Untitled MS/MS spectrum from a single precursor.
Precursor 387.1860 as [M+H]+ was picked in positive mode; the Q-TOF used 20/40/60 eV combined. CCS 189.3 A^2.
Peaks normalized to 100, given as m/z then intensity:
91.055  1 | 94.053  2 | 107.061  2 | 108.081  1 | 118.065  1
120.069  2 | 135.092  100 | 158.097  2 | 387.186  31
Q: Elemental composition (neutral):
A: C20H26N4O2S
Q: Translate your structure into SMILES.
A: CC(C)(C#N)c1ccccc1CN(Cc1cn2c(n1)CCCC2)S(C)(=O)=O
